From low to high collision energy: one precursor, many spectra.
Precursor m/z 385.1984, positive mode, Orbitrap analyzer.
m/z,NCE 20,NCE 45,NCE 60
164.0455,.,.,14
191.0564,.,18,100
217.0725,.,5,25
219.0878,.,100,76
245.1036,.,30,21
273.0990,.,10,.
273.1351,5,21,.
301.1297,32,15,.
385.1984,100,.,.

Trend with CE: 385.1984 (C19H25N6O3+) dominant early, 191.0564 (C8H7N4O2+) dominant late.
Adduct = [M+H]+
Fragments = 273.1351 C14H17N4O2+, 245.1036 C12H13N4O2+, 219.0878 C10H11N4O2+, 217.0725 C10H9N4O2+, 191.0564 C8H7N4O2+, 164.0455 C7H6N3O2+
Formula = C19H24N6O3
Smiles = CCn1c(N2CCC(c3nc(C(C)C)no3)CC2)nc2cc(C(=O)O)cnc21
